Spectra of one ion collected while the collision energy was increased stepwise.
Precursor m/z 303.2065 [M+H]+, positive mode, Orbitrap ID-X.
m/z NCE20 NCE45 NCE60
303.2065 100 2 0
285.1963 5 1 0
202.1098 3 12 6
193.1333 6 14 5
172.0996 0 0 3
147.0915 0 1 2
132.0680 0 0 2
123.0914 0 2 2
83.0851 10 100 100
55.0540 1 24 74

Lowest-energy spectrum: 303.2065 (C18H27N2O2+) on top. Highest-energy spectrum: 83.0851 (C6H11+) on top.
FORMULA: C18H26N2O2
SMILES: Cc1ccc(N2CCOCC2)c(NC(=O)C2CCCCC2)c1
